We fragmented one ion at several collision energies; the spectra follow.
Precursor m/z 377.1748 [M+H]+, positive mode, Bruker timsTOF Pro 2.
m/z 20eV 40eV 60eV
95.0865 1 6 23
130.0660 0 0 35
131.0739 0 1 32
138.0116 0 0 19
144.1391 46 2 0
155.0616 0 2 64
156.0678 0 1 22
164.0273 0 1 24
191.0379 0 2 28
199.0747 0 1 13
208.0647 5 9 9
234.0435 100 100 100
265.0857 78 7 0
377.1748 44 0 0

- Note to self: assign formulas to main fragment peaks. 265.0857 C12H14ClN4O+; 234.0435 C11H9ClN3O+; 191.0379 C10H8ClN2+; 144.1391 C8H18NO+; 95.0865 C7H11+
- what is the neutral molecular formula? C19H25ClN4O2
- Predicted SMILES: Cc1cn(-c2ccccc2Cl)nc1NC(=O)N(C)C1CCC(CO)CC1
